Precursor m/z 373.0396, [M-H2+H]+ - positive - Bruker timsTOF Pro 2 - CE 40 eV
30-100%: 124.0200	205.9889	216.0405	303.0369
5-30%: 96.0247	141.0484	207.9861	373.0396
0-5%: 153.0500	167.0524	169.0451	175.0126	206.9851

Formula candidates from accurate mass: C14H13F3N4OS2 (-0.8 ppm), C13H16Cl2N6OS (-1.0 ppm), C15H14F3N2O2PS (+3.8 ppm), C11H17ClF2N4O2S2 (+8.1 ppm), C9H19F4N2O3PS2 (-8.3 ppm); 189 CHNOPSFCl formulas within 10 ppm
Neutral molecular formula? C14H13F3N4OS2
Annotation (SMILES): CN1CCc2nc(NC(=O)c3cccnc3SC(F)(F)F)sc2C1
